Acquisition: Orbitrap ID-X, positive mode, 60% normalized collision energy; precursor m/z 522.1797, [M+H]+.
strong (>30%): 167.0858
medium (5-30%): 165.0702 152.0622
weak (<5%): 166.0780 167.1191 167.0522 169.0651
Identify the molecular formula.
C28H28ClN3O5
SMILES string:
O=C(COCC(=O)N1CCN(C(c2ccccc2)c2ccccc2)CC1)Nc1ccc(Cl)cc1C(=O)O
